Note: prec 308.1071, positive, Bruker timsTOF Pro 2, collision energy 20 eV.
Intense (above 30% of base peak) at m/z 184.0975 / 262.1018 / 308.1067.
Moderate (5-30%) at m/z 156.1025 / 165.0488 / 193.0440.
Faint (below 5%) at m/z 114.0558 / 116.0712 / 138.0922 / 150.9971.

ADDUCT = [M+H]+
FORMULA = C14H17N3O3S
SMILES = O=C(O)C1CCCN1CCCc1nc(-c2cccs2)no1
